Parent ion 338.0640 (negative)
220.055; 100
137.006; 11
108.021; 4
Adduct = [M-H]-
Neutral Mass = 339.0711
Formula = C14H17N3O3S2
Groups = amide, sulfone, thiophene, pyrazole
Smiles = Cc1ccc(CC(=O)Nc2ccnn2C2CCS(=O)(=O)C2)s1
Instrument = Bruker timsTOF Pro 2
Collision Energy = 20 eV
Ccs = 252.7
